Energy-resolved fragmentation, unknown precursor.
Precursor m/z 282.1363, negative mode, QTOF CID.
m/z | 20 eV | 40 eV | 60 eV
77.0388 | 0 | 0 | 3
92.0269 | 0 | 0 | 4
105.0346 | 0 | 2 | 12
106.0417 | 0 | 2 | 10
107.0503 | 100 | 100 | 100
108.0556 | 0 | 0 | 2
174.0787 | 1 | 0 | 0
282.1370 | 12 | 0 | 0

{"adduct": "[M-H]-", "fragments": "107.0503 C7H7O-; 105.0346 C7H5O-", "formula": "C15H17N5O", "smiles": "Cc1ccc(OCCNc2cc(C)nc3ncnn23)cc1"}
